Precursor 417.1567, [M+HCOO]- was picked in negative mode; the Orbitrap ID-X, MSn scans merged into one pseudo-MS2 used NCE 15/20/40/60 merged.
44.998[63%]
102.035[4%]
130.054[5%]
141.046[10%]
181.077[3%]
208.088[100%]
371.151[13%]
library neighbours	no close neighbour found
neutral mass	372.1586
formula	C22H20N4O2
neutral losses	CH2O2 (formic acid from the adduct) to 371.151
smiles	COc1ccc(CNC(=O)Nc2ccccc2-c2cn3ccccc3n2)cc1
